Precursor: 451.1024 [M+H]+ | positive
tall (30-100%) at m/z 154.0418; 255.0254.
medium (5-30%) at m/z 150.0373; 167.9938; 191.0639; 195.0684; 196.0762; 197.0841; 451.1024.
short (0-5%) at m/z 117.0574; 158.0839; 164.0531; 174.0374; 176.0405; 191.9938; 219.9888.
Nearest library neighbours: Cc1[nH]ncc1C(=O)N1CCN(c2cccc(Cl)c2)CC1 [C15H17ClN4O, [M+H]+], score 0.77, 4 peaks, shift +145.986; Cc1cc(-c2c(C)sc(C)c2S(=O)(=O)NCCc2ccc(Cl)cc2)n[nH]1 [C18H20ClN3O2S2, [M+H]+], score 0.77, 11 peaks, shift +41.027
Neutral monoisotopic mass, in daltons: 450.0951
What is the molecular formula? C20H23ClN4O2S2
Identity: 1-(3-CHLOROPHENYL)-4-{[2,5-DIMETHYL-4-(3-METHYL-1H-PYRAZOL-5-YL)THIOPHEN-3-YL]SULFONYL}PIPERAZINE
In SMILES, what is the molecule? Cc1cc(-c2c(C)sc(C)c2S(=O)(=O)N2CCN(c3cccc(Cl)c3)CC2)n[nH]1
Instrument: Orbitrap ID-X
Which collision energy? stepped or merged NCE 20/30/60
